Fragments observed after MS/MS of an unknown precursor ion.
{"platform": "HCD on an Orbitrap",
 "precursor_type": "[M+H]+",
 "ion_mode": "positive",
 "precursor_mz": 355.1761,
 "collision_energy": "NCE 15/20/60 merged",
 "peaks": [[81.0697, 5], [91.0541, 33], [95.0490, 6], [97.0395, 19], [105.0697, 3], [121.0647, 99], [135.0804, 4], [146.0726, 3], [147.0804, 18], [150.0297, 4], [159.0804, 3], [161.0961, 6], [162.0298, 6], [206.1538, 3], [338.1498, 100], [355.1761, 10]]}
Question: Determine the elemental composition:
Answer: C19H22N4O3
Question: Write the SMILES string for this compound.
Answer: COc1cccc(CC2CCN(C(=O)c3nccnc3C(N)=O)CC2)c1
